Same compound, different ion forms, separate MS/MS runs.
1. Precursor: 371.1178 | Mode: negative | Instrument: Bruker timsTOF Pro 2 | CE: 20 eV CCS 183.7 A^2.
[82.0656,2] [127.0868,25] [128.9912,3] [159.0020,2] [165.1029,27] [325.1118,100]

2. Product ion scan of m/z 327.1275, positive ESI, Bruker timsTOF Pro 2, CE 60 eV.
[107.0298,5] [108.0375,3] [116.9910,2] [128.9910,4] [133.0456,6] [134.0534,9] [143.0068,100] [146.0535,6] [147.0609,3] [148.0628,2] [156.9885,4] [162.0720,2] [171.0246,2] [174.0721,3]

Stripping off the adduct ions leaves 326.1196 from 371.1178 as [M+HCOO]-, 326.1202 from 327.1275 as [M+H]+.
formula	C16H20ClFN2O2
fragments	from the [M+HCOO]- precursor, 325.1118 C16H19ClFN2O2-, 165.1029 C9H13N2O-, 127.0868 C6H11N2O-
name	2-{[2-(4-chloro-3-fluorophenyl)oxolan-3-yl]amino}-N-(prop-2-en-1-yl)propanamide
smiles	C=CCNC(=O)C(C)NC1CCOC1c1ccc(Cl)c(F)c1
